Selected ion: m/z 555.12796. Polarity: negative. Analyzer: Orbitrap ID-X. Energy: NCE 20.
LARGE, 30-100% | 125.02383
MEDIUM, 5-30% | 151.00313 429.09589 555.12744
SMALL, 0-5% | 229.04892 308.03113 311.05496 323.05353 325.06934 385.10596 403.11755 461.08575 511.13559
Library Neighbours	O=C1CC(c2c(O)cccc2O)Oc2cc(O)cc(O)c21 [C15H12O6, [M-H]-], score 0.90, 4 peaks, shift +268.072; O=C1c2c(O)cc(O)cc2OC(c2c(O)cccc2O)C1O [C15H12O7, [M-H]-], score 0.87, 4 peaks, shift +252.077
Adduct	[M-H]-
Neutral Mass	556.1369
Formula	C31H24O10
Precursor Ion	C31H23O10-
Fragments	429.09589 C25H17O7-; 311.05496 C17H11O6-; 151.00313 C7H3O4-; 125.02383 C6H5O3-
Np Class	Shikimates and Phenylpropanoids > Flavonoids > Flavanones
Name	Sikokianin C
Smiles	COc1ccc(C2Oc3cc(O)cc(O)c3C(=O)C2C2C(=O)c3c(O)cc(O)cc3OC2c2ccc(O)cc2)cc1
Main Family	Thymelaeaceae
